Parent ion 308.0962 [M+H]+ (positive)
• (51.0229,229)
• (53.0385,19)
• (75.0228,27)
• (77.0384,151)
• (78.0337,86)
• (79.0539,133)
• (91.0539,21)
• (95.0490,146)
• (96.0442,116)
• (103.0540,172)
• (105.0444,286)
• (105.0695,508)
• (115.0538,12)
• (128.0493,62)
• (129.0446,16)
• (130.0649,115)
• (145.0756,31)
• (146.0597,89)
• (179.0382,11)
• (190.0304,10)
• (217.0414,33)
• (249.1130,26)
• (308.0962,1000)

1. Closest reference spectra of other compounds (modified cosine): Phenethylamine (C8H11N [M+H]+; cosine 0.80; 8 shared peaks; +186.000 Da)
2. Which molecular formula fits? C16H13N5S
3. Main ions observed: 105.0695 C8H9+; 103.0540 C8H7+; 79.0539 C6H7+; 78.0337 C5H4N+; 77.0384 C6H5+
4. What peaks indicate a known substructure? 91.0539 = benzyl/tropylium, 77.0384 = phenyl
5. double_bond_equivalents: 13
6. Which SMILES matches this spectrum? c1ccc(CCc2nn3c(-c4ccccn4)nnc3s2)cc1
7. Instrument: Orbitrap ID-X, MSn scans merged into one pseudo-MS2
8. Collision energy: stepped or merged NCE 20/40/45/60
